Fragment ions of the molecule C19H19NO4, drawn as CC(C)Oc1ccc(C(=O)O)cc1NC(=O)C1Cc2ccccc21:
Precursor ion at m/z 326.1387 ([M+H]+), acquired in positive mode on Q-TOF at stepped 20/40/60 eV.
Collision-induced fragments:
strong (>30%): 103.055 [C8H7+] 136.040 [C7H6NO2+] 148.040 [C8H6NO2+] 164.035 [C8H6NO3+] 178.087 [C10H12NO2+] 192.030 [C9H6NO4+] 256.097 [C15H14NO3+] 266.081 [C16H12NO3+] 284.093 [C16H14NO4+]
medium (5-30%): 77.039 [C6H5+] 108.045 [C6H6NO+] 210.092 [C14H12NO+]
